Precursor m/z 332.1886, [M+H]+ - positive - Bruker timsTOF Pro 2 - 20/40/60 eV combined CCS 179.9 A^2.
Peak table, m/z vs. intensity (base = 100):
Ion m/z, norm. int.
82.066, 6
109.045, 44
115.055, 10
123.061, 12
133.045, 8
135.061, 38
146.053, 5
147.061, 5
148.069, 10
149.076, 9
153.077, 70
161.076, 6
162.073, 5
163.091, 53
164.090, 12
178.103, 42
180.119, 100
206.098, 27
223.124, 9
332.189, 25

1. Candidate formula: C17H22FN5O
2. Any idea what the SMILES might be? CCn1cc(CNC(=O)N2CCC(C)C2c2cccc(F)c2)nn1
